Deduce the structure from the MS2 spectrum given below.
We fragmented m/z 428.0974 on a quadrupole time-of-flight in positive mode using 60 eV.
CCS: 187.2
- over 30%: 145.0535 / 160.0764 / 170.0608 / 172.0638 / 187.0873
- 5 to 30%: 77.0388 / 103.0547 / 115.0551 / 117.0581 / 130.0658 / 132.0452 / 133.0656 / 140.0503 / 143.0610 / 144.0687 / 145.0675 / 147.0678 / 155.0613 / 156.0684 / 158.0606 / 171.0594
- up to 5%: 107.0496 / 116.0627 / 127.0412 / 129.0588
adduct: [M+H]+
neutral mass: 427.0895
precursor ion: C21H23BrN3O2+
fragments: 187.0873 C11H11N2O+, 172.0638 C10H8N2O+, 170.0608 C11H8NO+, 160.0764 C10H10NO+, 156.0684 C10H8N2+, 144.0687 C9H8N2+, 140.0503 C10H6N+, 133.0656 C9H9O+
formula: C21H22BrN3O2
rdbe: 12
groups: methoxy, tertiary amine, benzene ring, morpholine, pyrazole, aryl bromide
smiles: Brc1ccccc1C1CN(Cc2c[nH]nc2-c2ccc(OC)cc2)CCO1
name: 2-(2-bromophenyl)-4-{[3-(4-methoxyphenyl)-1H-pyrazol-4-yl]methyl}morpholine
